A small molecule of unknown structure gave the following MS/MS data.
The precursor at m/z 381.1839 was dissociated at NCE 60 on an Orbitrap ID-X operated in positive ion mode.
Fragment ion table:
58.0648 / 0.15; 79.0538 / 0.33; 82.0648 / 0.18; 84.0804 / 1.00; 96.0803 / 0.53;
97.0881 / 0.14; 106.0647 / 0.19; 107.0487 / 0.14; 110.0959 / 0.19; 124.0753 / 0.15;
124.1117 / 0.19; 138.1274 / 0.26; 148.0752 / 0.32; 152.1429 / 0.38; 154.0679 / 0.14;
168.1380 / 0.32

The [M+H]+ assignment implies a neutral mass of 381.1839 - 1.0073 = 380.1766 Da.
Got 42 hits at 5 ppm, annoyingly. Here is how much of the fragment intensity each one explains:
C19H28N2O4S -0.9 ppm, 100%
C13H29N6O3PS +1.8 ppm, 100%
C12H25FN8O3S +3.1 ppm, 100%
Coverage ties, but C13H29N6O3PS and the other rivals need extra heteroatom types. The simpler C19H28N2O4S is right (-0.9 ppm; RDBE 7).
Proposed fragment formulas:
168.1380 C10H18NO+, loss of C9H11NO3S
152.1429 C10H18N+, loss of C9H11NO4S
148.0752 C9H10NO+, loss of C10H19NO3S
138.1274 C9H16N+, loss of C10H13NO4S
110.0959 C7H12N+, loss of C12H17NO4S
106.0647 C7H8N+, loss of C12H21NO4S
96.0803 C6H10N+, loss of C13H19NO4S
84.0804 C5H10N+, loss of C14H19NO4S; tetrahydropyridinium (piperidine type)
79.0538 C6H7+, loss of C13H22N2O4S
Confirmed: CC(=O)Nc1cc(S(=O)(=O)N2CCCC(CC3CCOC3)C2)ccc1C (C19H28N2O4S).
